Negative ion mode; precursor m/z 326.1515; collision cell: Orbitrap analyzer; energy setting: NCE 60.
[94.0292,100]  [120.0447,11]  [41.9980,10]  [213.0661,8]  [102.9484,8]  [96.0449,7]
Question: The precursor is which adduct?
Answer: [M-H]-
Question: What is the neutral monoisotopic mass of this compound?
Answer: 327.1583
Question: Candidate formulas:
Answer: C11H21N9OS (-0.6 ppm), C18H21N3O3 (+1.5 ppm), C12H22N7O2P (+4.6 ppm); 17 CHNOPSFCl formulas within 5 ppm
Question: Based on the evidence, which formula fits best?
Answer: C18H21N3O3
Question: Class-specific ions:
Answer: 41.9980 = cyanate
Question: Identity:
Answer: 1-[2-(MORPHOLIN-4-YL)ETHYL]-6-OXO-N-PHENYL-1,6-DIHYDROPYRIDINE-3-CARBOXAMIDE
Question: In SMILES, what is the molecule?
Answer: C1CN(CCn2cc(C(=O)Nc3ccccc3)ccc2=O)CCO1
